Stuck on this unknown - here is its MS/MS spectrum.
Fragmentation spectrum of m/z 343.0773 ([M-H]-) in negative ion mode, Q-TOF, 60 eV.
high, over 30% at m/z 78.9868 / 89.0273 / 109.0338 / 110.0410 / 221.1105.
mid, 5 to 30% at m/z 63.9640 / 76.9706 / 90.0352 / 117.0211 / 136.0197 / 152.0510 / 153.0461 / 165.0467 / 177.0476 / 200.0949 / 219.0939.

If [M-H]- is correct, the neutral compound is 343.0773 + 1.0073 = 344.0846 Da.
Accurate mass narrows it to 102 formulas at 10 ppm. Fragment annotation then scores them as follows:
C14H17FN2O5S +1.0 ppm, 96%
C13H15F2N4O3P -1.2 ppm, 91%
C16H14FN4O2P +2.1 ppm, 91%
C15H19ClFN2O2P -3.2 ppm, 87%
C14H17FN2O5S accounts for m/z 63.9640 as O2S-, something the runner-up C13H15F2N4O3P cannot do.
Best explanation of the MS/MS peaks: C14H17FN2O5S (+1.0 ppm, RDBE 7).
What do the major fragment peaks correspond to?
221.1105 C12H14FN2O-, loss of C2H2O4S
177.0476 C9H6FN2O-, loss of C5H10O4S
165.0467 C8H6FN2O-, loss of C6H10O4S
110.0410 C6H5FN-, loss of C8H11NO5S
90.0352 C6H4N-, loss of C8H12FNO5S
89.0273 C6H3N-, loss of C8H13FNO5S
78.9868 CH3O2S-, loss of C13H13FN2O3
76.9706 CHO2S-, loss of C13H15FN2O3
63.9640 O2S-, loss of C14H16FN2O3
Substructure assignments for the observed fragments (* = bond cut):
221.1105 *Nc1cc(C(=O)N2CCCC2(*)C)ccc1F
110.0410 *Nc1cc(*)ccc1F
78.9868 *S(C)(=O)=O
76.9706 *S(C)(=O)=O
Our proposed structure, CC1(C(=O)O)CCCN1C(=O)c1ccc(F)c(NS(C)(=O)=O)c1, matches the formula C14H17FN2O5S.
